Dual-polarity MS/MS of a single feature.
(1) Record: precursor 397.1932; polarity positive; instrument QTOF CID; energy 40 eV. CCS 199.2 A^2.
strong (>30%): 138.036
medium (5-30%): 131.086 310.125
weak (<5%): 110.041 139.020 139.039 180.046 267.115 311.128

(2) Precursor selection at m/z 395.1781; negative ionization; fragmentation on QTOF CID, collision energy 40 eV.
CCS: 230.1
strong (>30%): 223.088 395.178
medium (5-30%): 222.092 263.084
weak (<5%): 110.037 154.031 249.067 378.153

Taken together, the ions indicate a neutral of 396.1859 from 397.1932 as [M+H]+, 396.1854 from 395.1781 as [M-H]-.
1. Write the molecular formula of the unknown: C23H25FN2O3
2. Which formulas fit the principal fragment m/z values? from the [M-H]- precursor, 263.084 C13H12FN2O3-; 223.088 C14H11N2O-; 222.092 C15H12NO-
3. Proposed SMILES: O=C(CC1CCCc2ccccc21)Nc1ccc(C(=O)N2CCOCC2)c(F)c1
